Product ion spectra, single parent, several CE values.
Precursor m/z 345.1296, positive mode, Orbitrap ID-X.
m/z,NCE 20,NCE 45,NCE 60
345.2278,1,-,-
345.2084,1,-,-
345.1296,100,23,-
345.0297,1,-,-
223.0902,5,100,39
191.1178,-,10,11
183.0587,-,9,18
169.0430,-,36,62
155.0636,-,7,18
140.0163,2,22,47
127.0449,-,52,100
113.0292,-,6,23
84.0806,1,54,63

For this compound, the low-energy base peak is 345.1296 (C15H25N2O3S2+) and the high-energy base peak is 127.0449 (C6H9NS+).
- Precursor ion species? [M+H]+
- Peak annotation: 223.0902 C11H15N2OS+, 183.0587 C8H11N2OS+, 169.0430 C7H9N2OS+, 155.0636 C7H11N2S+, 140.0163 C6H6NOS+, 127.0449 C6H9NS+, 113.0292 C5H7NS+, 84.0806 C5H10N+
- State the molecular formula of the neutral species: C15H24N2O3S2
- Tentative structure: Cc1nc(C)c(C(=O)N2CCC(S(=O)(=O)CC(C)C)CC2)s1
